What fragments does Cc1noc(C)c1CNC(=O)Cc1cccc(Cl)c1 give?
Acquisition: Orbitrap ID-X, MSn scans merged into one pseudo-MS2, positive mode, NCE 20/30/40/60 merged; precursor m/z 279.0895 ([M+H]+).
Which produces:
mass: 110.0598 68.0493 98.0598 279.0899 125.0150 43.0178 42.0338 250.0630 82.0649 53.0384 170.0367 86.0597 53.0260 89.0385 56.0494 52.0181 69.0333 58.0649 98.9995 90.0463
abundance: 100.0 88.8 80.7 47.8 43.5 32.9 14.4 13.2 11.2 9.5 8.2 7.8 7.3 5.8 5.3 5.0 3.4 3.3 3.2 2.8
ion: [C6H8NO+] [C4H6N+] [C5H8NO+] [C14H16ClN2O2+] [C7H6Cl+] [C2H3O+] [C2H4N+] - [C5H8N+] - [C8H9ClNO+] - [C3H3N+] [C7H5+] [C3H6N+] [C3H2N+] - - - [C7H6+]
